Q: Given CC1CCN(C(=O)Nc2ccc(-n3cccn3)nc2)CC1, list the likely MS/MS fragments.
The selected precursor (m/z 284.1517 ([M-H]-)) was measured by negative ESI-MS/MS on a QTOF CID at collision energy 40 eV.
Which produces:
      m/e intensity     label
-----------------------------
   89.015         2    C5HN2-
   91.030         5   C5H3N2-
   92.026         5
  130.042         2   C7H4N3-
  134.036        11  C6H4N3O-
  142.041         3   C8H4N3-
  144.021         7
  157.040         8  C9H5N2O-
  157.053         7   C8H5N4-
  158.036        70
  159.068         2   C8H7N4-
  185.047       100  C9H5N4O-
  239.131         2
  284.151        21 C15H18N5O-
CCS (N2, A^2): 173.7
